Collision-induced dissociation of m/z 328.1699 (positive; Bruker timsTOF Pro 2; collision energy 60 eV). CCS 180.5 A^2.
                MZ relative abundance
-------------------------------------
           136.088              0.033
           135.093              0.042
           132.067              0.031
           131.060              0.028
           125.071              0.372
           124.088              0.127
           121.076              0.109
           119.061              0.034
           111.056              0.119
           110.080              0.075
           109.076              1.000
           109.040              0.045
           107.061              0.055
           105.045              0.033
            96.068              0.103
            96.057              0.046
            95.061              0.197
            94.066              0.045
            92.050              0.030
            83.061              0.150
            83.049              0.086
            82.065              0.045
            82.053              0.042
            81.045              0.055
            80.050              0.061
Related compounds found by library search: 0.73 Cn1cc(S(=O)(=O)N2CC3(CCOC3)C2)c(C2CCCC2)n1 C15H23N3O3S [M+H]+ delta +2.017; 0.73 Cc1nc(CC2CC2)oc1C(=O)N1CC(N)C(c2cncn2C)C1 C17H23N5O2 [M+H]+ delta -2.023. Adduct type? [M+H]+. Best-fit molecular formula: C15H25N3O3S. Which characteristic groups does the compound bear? sulfonamide; pyrazole. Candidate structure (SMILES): Cn1nccc1C1CC(NS(=O)(=O)CC2CCCC2)CCO1.
